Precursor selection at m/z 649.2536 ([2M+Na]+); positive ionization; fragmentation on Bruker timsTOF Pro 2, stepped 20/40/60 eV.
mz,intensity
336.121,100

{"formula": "C18H19NO4"}
